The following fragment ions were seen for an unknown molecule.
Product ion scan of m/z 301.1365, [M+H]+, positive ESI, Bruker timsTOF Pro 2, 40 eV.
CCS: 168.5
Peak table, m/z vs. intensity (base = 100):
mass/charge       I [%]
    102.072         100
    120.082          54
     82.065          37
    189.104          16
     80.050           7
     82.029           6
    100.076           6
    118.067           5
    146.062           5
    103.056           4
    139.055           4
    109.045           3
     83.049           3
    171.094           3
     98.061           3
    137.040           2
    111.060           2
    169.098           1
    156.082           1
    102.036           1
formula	C14H18F2N2O3
smiles	O=C(NCCOc1cccc(F)c1)N1CC(F)CC1CO
name	4-fluoro-N-[2-(3-fluorophenoxy)ethyl]-2-(hydroxymethyl)pyrrolidine-1-carboxamide
